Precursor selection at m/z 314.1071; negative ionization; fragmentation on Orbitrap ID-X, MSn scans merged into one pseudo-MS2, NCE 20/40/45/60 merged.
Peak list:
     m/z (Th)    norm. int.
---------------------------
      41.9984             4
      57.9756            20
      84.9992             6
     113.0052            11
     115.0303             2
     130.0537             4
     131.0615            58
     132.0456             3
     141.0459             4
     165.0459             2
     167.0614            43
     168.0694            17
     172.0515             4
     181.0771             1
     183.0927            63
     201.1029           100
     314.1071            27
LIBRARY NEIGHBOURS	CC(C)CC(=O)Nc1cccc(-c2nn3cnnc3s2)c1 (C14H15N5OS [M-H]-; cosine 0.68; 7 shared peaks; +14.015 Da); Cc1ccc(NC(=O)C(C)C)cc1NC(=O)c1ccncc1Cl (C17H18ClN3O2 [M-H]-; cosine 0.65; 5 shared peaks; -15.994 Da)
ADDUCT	[M-H]-
CANDIDATE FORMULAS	C17H18ClN3O (+1.7 ppm), C16H18N3O2P (+2.3 ppm), C15H17N5OS (-3.2 ppm), C7H19ClFN9S (-4.1 ppm); 21 CHNOPSFCl formulas within 5 ppm
FORMULA	C15H17N5OS
GROUPS	amide, benzene ring
SMILES	Cc1cc(-c2nn3c(C)nnc3s2)ccc1NC(=O)C(C)C
